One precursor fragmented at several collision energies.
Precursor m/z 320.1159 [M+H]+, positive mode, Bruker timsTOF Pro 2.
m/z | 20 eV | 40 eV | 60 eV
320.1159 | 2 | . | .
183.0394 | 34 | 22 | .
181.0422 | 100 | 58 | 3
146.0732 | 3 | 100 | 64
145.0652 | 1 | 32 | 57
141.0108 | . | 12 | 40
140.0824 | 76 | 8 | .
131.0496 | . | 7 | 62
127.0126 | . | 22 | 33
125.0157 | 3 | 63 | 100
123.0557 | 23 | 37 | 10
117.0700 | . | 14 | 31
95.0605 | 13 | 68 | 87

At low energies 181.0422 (C10H10ClO+) dominates the spectrum; 125.0157 (C7H6Cl+) does so at high energies.
Formula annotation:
C16H18ClN3O2
Putative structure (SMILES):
Cc1cc(CC(=O)NC2CCCOc3cc(Cl)ccc32)n[nH]1
